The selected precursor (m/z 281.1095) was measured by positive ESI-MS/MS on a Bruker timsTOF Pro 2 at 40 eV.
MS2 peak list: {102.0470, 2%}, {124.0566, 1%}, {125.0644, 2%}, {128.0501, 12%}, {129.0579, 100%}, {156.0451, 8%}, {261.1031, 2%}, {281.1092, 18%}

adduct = [M+H]+
neutral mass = 280.1012
precursor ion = C17H14FN2O+
fragments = 156.0451 C10H6NO+
formula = C17H13FN2O
rdbe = 12
groups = amide; benzene ring; pyridine; aryl fluoride
smiles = Cc1ccc(F)c(NC(=O)c2ccc3ncccc3c2)c1
